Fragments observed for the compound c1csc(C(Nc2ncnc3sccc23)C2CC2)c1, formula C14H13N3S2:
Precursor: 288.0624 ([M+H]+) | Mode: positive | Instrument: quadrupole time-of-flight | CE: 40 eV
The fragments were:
{91.054 / 149; 93.070 / 83; 97.011 / 719 C5H5S+; 103.054 / 463; 109.011 / 76 C6H5S+; 122.019 / 76 C7H6S+; 135.027 / 224 C8H7S+; 136.010 / 96 C6H4N2S+; 137.042 / 999 C8H9S+; 139.038 / 58; 152.028 / 63 C6H6N3S+; 165.036 / 52 C7H7N3S+}
Collision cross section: 167.0
